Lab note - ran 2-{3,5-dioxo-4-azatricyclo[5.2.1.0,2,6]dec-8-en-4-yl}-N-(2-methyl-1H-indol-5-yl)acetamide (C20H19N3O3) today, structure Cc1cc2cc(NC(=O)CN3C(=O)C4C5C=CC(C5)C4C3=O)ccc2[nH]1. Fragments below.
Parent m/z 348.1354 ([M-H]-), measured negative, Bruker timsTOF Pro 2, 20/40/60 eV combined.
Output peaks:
96.0100 (33), 110.0246 (3), 145.0761 (5), 171.0546 (3), 282.0892 (100), 348.1352 (48)
CCS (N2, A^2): 175.7
